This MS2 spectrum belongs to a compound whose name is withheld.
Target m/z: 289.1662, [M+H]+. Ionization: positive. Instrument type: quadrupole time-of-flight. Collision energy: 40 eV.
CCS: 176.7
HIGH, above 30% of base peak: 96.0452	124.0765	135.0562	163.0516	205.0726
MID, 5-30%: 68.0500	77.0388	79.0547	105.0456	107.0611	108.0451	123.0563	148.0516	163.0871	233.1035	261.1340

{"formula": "C15H20N4O2", "smiles": "CC(C)Cc1noc(Cn2cnc(C3CCC3)cc2=O)n1"}
